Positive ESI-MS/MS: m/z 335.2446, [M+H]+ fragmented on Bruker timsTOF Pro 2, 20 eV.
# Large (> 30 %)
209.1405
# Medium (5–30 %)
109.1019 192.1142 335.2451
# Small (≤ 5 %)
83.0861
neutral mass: 334.2369
candidate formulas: C18H30N4O2 (+1.3 ppm), C13H31ClN8 (+3.9 ppm), C15H34N4O2S (-8.7 ppm); 14 CHNOPSFCl formulas within 10 ppm
formula: C18H30N4O2
precursor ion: C18H31N4O2+
fragments: 209.1405 C10H17N4O+, 192.1142 C10H14N3O+, 109.1019 C8H13+
rdbe: 6
smiles: Cc1c(C(=O)NC(C2CC2)C(C)(C)CO)nnn1CC1CCCC1
